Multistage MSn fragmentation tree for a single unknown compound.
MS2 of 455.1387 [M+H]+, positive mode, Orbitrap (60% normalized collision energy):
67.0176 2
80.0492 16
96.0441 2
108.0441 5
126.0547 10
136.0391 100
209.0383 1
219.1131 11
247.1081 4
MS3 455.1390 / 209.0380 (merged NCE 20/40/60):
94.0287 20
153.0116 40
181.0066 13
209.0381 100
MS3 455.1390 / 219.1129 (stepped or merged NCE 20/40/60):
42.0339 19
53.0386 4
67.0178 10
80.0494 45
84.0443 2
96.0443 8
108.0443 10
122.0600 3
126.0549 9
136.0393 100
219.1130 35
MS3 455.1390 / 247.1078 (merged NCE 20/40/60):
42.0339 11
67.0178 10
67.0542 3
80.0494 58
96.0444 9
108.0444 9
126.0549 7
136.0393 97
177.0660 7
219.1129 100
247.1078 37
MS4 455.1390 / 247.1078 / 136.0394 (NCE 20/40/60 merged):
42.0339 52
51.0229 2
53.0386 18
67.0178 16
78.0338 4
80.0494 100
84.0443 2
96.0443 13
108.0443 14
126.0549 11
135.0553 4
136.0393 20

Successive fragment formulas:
C22H23N4O5S+, minus C13H14N2O3 gives C9H9N2O2S+
C22H23N4O5S+, minus C10H8N2O3S gives C12H15N2O2+
C22H23N4O5S+, minus C9H8N2O2S gives C13H15N2O3+, minus C6H9NO gives C7H6NO2+
{"formula": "C22H22N4O5S", "smiles": "Cn1ccc(C(=O)N2CCCCC2C(=O)Nc2nc3cc4c(cc3s2)OCCO4)cc1=O"}
